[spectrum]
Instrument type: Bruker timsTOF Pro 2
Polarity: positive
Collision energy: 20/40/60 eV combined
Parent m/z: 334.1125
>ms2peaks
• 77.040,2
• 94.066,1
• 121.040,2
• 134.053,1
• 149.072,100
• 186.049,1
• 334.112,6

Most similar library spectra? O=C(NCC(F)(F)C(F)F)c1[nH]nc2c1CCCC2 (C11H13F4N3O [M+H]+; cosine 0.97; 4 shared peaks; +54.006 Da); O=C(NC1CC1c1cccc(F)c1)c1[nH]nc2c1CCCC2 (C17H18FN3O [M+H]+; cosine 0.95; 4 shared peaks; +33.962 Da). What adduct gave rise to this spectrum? [M+H]+. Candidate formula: C17H17ClFN3O. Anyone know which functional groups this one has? amide; benzene ring; pyrazole; aryl fluoride; aryl chloride. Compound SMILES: O=C(NC1CC1c1c(F)cccc1Cl)c1[nH]nc2c1CCCC2.
